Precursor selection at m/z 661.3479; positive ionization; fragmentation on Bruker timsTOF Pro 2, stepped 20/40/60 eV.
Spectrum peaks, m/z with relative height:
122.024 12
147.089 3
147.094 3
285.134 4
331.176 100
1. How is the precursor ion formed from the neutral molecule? [2M+H]+
2. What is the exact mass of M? 330.1692
3. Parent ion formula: C34H45N8O6+
4. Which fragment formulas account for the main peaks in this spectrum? 331.176 C17H23N4O3+, 122.024 C6H4NO2+
5. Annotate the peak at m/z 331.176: C17H23N4O3+
6. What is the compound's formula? C17H22N4O3
7. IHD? 9
8. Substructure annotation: amide, pyridine, pyrrolidine, pyrazole
9. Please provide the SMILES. CCOCC1CN(C(=O)c2cncc(O)c2)CC1c1cnn(C)c1
10. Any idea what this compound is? 5-[(3S,4R)-3-(ethoxymethyl)-4-(1-methyl-1H-pyrazol-4-yl)pyrrolidine-1-carbonyl]pyridin-3-ol
